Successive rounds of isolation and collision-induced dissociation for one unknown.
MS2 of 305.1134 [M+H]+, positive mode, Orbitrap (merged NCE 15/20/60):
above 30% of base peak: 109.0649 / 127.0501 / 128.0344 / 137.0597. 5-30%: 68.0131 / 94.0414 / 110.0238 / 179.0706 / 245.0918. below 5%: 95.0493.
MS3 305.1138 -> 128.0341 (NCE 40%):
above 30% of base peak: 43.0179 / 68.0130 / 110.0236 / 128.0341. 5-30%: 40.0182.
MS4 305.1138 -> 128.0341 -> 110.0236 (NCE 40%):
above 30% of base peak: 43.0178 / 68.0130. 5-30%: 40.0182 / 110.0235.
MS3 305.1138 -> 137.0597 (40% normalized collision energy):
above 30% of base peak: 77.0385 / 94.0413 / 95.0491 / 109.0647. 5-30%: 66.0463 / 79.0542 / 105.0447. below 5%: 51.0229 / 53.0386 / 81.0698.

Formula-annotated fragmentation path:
C15H17N2O5+ -(C7H8N2O3)-> C8H9O2+
Formula	C15H16N2O5
Smiles	C(=O)(NC(CC(=O)O)c1cccc(OC)c1)c1ncoc1C
